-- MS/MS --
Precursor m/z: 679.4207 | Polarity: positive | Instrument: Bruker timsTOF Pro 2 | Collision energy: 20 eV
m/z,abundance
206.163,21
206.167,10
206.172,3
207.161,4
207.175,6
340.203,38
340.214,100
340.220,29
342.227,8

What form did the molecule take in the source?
[2M+H]+
Formula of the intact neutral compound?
C19H25N5O
What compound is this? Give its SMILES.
C(=O)(Nc1cncc(C)c1)N(C)CC1CCN(C)C1c1cccnc1
Compound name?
3-methyl-3-{[(2R,3S)-1-methyl-2-(pyridin-3-yl)pyrrolidin-3-yl]methyl}-1-(5-methylpyridin-3-yl)urea
